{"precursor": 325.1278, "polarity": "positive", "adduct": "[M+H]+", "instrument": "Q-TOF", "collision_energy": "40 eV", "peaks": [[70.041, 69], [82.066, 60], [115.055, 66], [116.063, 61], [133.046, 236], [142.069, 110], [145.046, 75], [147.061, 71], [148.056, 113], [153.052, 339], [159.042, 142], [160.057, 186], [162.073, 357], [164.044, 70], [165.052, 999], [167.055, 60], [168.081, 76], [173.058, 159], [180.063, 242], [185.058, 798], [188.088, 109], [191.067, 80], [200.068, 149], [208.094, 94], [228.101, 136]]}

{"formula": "C15H15F3N4O", "groups": "amide; benzene ring; trifluoromethyl", "smiles": "CC(C(=O)NC1CC1c1ccccc1C(F)(F)F)n1cncn1"}
